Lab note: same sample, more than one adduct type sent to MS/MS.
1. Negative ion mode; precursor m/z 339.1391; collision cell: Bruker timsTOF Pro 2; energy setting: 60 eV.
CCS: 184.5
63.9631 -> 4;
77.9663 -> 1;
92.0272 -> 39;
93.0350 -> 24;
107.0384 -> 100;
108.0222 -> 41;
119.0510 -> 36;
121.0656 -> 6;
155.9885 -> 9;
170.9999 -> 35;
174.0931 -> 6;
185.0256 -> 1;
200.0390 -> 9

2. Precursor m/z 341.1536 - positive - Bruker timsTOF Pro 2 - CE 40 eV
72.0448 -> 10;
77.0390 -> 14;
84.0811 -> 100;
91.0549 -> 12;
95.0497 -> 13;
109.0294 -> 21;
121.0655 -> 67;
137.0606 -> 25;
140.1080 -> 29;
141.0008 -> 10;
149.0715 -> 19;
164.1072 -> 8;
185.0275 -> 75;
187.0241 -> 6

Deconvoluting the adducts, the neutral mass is 340.1464 from 339.1391 as [M-H]-; 340.1463 from 341.1536 as [M+H]+.
1. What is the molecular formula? C16H24N2O4S
2. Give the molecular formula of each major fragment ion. from the [M+H]+ precursor, 185.0275 C8H9O3S+; 140.1080 C8H14NO+; 121.0655 C8H9O+; 84.0811 C5H10N+; 77.0390 C6H5+
3. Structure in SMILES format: C1CCCC1(NS(=O)(=O)c1ccc(OCC)cc1)C(=O)NCC
